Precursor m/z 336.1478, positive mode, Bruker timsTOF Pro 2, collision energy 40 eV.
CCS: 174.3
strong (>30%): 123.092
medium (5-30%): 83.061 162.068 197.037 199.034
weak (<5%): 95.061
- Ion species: [M+H]+
- What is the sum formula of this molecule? C17H22ClN3O2
- Resolved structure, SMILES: CCC(NCCc1cc(Cl)c2c(c1)OCCO2)c1nccn1C
